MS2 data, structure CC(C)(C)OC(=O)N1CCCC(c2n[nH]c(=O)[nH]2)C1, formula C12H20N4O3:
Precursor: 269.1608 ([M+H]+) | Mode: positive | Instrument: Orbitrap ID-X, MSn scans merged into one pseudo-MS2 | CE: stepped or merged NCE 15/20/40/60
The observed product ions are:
55.029 = 10
67.054 = 4
98.035 = 32
99.043 = 6
116.045 = 7
140.082 = 80
150.066 = 5
152.082 = 21
169.108 = 100
178.061 = 6
195.088 = 29
213.098 = 65
